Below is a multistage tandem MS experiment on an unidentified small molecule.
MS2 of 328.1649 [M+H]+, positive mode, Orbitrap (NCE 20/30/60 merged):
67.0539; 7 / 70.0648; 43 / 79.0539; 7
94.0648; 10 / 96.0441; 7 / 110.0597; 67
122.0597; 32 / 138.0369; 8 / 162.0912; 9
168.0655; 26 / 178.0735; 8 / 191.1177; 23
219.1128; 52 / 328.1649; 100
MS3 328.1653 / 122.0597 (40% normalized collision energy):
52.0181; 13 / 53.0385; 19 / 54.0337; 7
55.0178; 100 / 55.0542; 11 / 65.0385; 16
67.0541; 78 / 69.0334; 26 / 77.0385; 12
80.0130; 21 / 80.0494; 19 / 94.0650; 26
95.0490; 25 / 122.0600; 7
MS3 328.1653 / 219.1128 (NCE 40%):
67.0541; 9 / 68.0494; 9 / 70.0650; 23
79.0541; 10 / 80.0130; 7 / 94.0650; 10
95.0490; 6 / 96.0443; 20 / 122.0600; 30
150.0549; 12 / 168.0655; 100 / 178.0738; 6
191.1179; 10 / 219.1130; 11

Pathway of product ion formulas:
C18H22N3O3+, minus C11H14N2O2 gives C7H8NO+
C18H22N3O3+, minus C6H7NO gives C12H15N2O2+
Neutral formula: C18H21N3O3. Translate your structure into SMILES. Cc1ccc(OC2CCN(C(=O)c3noc4c3CCCC4)C2)nc1.
